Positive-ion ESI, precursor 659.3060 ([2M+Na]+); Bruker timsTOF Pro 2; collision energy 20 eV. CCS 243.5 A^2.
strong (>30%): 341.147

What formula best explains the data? C17H22N2O4
What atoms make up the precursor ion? C34H44N4NaO8+
MS2 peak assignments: 341.147 C17H22N2NaO4+
